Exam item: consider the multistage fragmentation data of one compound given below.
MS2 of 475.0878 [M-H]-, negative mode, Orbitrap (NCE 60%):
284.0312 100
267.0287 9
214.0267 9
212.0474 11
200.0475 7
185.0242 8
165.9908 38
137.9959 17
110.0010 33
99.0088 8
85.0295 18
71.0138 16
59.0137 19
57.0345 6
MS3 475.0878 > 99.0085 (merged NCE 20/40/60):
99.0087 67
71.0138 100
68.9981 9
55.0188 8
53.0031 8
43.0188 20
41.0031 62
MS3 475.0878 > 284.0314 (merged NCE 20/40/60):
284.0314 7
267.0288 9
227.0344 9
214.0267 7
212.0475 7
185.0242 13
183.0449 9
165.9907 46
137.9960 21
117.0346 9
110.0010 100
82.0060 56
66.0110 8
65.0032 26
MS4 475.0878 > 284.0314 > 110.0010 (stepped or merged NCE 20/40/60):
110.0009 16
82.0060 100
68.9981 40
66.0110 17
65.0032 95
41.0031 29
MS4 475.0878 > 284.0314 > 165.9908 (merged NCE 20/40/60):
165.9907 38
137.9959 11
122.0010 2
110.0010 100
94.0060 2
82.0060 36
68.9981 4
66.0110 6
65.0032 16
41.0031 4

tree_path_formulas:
C22H19O12- -(C18H16O9)-> C4H3O3-
C22H19O12- -(C7H11O6)-> C15H8O6- -(C10H6O3)-> C5H2O3-
What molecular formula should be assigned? C22H20O12. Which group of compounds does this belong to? Flavonoids / Flavonoid glycosides. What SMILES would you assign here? COc1c(OC2OC(C(=O)O)C(O)C(O)C2O)cc2oc(-c3ccccc3O)cc(=O)c2c1O.
